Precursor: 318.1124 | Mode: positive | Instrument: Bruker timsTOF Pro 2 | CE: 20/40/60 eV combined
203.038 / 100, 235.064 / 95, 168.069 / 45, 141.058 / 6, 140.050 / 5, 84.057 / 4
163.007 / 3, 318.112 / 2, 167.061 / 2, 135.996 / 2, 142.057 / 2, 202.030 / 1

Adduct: [M+H]+
Formula: C15H16ClN5O
Fragments: 235.064 C12H12ClN2O+; 203.038 C11H8ClN2+; 163.007 C8H4ClN2+; 84.057 C3H6N3+
Groups: methoxy; aniline nitrogen; nitrile; benzene ring; pyrrolidine; aryl chloride
Smiles: COC1CC(c2nncn2C)N(c2ccc(C#N)c(Cl)c2)C1
